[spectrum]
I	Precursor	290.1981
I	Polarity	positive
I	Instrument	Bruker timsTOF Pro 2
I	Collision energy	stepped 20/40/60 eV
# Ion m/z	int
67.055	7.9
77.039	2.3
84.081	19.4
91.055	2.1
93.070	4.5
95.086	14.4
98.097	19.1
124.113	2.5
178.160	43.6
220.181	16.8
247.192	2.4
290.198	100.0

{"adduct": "[M+H]+", "neutral_mass": "289.1903", "fragments": "178.160 C12H20N+; 98.097 C6H12N+; 95.086 C7H11+; 84.081 C5H10N+; 67.055 C5H7+", "formula": "C15H23N5O", "rdbe": "7", "smiles": "NC(=O)c1ncn(C2CCCN(CC3CC=CCC3)C2)n1"}
